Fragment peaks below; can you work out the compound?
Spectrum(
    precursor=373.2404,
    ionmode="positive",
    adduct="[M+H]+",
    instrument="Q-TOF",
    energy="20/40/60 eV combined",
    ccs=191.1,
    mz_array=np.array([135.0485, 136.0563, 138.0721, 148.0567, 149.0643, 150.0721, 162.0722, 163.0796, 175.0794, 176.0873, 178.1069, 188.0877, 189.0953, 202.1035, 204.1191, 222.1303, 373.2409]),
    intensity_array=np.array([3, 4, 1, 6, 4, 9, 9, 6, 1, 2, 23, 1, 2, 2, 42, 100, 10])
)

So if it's [M+H]+, the molecule itself is 373.2404 - 1.0073 = 372.2331 Da.
36 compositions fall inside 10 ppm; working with C21H29FN4O (+1.6 ppm; RDBE 9).
Assign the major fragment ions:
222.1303 C13H17FNO+, loss of C8H13N3
204.1191 C13H15FN+, loss of C8H15N3O
163.0796 C10H10FN+, loss of C11H20N3O
162.0722 C10H9FN+, loss of C11H21N3O
150.0721 C9H9FN+, loss of C12H21N3O
149.0643 C9H8FN+, loss of C12H22N3O
148.0567 C9H7FN+, loss of C12H23N3O
136.0563 C8H7FN+, loss of C13H23N3O
The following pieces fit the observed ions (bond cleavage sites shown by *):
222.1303 *C(C)c1cc(F)ccc1N1CCC(O)CC1
204.1191 *C1CCN(c2ccc(F)cc2C(*)C)CC1
136.0563 *NC(C)c1cc(F)ccc1*
Identification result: 1-(2-{1-[(4-tert-butylpyrimidin-2-yl)amino]ethyl}-4-fluorophenyl)piperidin-4-ol (C21H29FN4O) with SMILES CC(Nc1nccc(C(C)(C)C)n1)c1cc(F)ccc1N1CCC(O)CC1.
